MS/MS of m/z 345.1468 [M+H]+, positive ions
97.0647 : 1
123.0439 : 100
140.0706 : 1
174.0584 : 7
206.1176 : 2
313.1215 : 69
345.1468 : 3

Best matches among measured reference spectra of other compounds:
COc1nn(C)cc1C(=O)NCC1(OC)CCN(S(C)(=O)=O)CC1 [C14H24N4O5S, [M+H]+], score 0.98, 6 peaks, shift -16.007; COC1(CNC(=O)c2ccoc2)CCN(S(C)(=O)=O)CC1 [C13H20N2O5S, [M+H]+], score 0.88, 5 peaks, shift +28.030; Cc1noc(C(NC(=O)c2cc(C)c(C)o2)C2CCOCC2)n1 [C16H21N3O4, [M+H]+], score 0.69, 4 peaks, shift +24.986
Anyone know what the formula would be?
C15H24N2O5S
Main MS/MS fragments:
313.1215 C14H21N2O4S+, 174.0584 C7H12NO2S+, 123.0439 C7H7O2+
Functional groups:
amide; methoxy; sulfonamide; piperidine; furan
Translate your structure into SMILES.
COC1(CNC(=O)c2cc(C)oc2C)CCN(S(C)(=O)=O)CC1
Instrument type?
Orbitrap ID-X
Energy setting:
20% (normalized)
